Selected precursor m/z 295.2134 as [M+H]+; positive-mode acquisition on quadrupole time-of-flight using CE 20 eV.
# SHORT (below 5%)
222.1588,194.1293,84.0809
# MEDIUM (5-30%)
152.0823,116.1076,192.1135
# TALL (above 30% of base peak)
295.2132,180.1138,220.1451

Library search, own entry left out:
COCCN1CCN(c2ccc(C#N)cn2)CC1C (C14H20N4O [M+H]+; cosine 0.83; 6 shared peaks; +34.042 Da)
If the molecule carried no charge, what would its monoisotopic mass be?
294.2056
Predicted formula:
C15H26N4O2
What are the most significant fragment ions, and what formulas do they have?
220.1451 C12H18N3O+; 192.1135 C10H14N3O+; 180.1138 C9H14N3O+; 152.0823 C7H10N3O+; 116.1076 C6H14NO+
What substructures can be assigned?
methoxy; tertiary amine; piperazine
SMILES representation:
CCOc1ccc(N2CC(C)N(CCOC)C(C)C2)nn1
